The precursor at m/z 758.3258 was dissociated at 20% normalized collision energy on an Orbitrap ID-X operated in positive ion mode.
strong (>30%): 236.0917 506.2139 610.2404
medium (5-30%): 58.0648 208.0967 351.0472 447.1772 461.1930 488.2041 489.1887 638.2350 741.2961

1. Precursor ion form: [M+NH4]+
2. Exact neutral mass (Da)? 740.2914
3. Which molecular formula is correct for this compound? C37H48N4O8S2
4. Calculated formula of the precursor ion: C37H52N5O8S2+
5. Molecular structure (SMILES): CCCCC1(CCCC)CN(c2ccccc2)c2cc(SC)c(OCC(=O)NC(C(=O)NC(CC)C(=O)O)c3ccc(O)cc3)cc2S(=O)(=O)N1
6. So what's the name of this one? Odevixibat
